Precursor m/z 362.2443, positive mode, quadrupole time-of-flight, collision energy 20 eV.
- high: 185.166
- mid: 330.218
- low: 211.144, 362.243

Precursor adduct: [M+H]+. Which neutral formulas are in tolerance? C20H31N3O3 (+1.3 ppm), C18H33F2N3S (+1.9 ppm), C18H28FN7 (-5.5 ppm), C18H30F3N3O (+8.1 ppm); 20 CHNOPSFCl formulas within 10 ppm. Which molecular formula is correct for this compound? C20H31N3O3. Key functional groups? methoxy, tertiary amine, urea, benzene ring, piperazine. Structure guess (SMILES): COC(CNC(=O)N1CCN(CC2CCOCC2)CC1)c1ccccc1.
